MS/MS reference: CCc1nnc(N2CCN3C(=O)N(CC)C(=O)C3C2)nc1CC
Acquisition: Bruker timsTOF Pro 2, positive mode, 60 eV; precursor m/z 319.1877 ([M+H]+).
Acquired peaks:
HIGH (>30%) at m/z 179.130 [C9H15N4+]	165.114 [C8H13N4+]	163.098 [C8H11N4+]	136.087 [C7H10N3+]	124.087 [C6H10N3+]	122.072 [C6H8N3+]	110.071 [C5H8N3+]	83.060 [C4H7N2+]	81.045 [C4H5N2+]	69.045 [C3H5N2+]	68.049 [C4H6N+].
MID (5-30%) at m/z 164.106	153.113 [C7H13N4+]	139.051 [C6H7N2O2+]	137.083 [C6H9N4+]	121.076 [C7H9N2+]	109.063	96.055	93.045 [C5H5N2+]	80.049 [C5H6N+].
CCS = 171.2
